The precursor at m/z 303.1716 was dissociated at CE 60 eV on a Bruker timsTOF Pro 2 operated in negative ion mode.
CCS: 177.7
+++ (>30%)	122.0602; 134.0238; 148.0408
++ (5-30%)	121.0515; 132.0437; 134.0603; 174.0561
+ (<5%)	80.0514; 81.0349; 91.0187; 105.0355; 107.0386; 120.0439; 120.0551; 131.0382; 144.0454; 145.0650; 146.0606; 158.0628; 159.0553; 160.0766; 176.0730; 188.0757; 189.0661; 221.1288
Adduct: [M-H]-
Candidate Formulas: C17H24N2O3 (+0.6 ppm), C14H25FN2O4 (-3.2 ppm), C12H25ClN6O (+3.4 ppm), C15H21FN6 (-7.5 ppm), C15H23F3N2O (+8.6 ppm); 15 CHNOPSFCl formulas within 10 ppm
Formula: C17H24N2O3
Fragments: 174.0561 C10H8NO2-; 148.0408 C8H6NO2-; 134.0603 C8H8NO-; 134.0238 C7H4NO2-; 132.0437 C8H6NO-; 122.0602 C7H8NO-; 121.0515 C7H7NO-
Smiles: C1CCCC1N1CCOCC1C(=O)Nc1ccc(C)c(O)c1
Name: 4-cyclopentyl-N-(3-hydroxy-4-methylphenyl)morpholine-3-carboxamide
